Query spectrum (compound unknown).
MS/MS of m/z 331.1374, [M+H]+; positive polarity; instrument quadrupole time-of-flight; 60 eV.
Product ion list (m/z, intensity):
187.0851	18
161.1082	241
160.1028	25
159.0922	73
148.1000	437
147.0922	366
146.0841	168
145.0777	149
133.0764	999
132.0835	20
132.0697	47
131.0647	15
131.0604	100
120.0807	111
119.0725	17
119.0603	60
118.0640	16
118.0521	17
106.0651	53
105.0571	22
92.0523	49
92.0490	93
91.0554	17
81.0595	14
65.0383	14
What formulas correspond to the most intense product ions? 159.0922 C10H11N2+; 148.1000 C9H12N2+; 146.0841 C9H10N2+; 133.0764 C8H9N2+; 131.0604 C8H7N2+; 120.0807 C8H10N+; 119.0603 C7H7N2+; 92.0490 C6H6N+. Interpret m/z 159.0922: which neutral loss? C4H7F3N2O2. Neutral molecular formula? C14H17F3N4O2. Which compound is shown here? 1-[2-(4-methyl-1,2,3,4-tetrahydroquinoxalin-1-yl)acetyl]-3-(2,2,2-trifluoroethyl)urea. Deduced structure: CN1CCN(CC(=O)NC(=O)NCC(F)(F)F)c2ccccc21.
